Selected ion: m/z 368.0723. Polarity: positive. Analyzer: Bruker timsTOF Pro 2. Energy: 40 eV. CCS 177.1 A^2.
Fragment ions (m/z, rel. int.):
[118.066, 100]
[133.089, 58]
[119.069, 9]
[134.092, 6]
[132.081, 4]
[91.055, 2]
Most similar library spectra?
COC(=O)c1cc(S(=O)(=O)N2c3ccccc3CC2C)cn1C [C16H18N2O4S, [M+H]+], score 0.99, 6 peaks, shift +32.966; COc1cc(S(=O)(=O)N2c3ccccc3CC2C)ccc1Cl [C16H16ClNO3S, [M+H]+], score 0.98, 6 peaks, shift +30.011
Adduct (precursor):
[M+H]+
Possible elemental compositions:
C12H21ClF3NO2S2 (-1.1 ppm), C17H18ClNO4S (+1.4 ppm), C14H20F2NO2PS2 (+2.5 ppm), C10H19ClFNO10 (-8.5 ppm), C13H14N5O6P (-8.6 ppm); 136 CHNOPSFCl formulas within 10 ppm
Molecular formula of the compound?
C17H18ClNO4S
Precursor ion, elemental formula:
C17H19ClNO4S+
Determine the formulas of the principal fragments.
133.089 C9H11N+, 132.081 C9H10N+, 118.066 C8H8N+
Assigned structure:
COc1cc(S(=O)(=O)N2c3ccccc3CC2C)c(OC)cc1Cl
